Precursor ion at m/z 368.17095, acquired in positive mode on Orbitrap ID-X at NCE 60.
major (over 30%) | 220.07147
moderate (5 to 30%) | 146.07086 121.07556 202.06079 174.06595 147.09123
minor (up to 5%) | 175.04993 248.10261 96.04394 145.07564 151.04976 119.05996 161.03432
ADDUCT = [M+H]+
FORMULA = C19H21N5O3
SMILES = CCOC(=O)c1c(C)oc2ncnc(N3CCN(c4ccccn4)CC3)c12
NAME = ETHYL 6-METHYL-4-[4-(PYRIDIN-2-YL)PIPERAZIN-1-YL]FURO[2,3-D]PYRIMIDINE-5-CARBOXYLATE
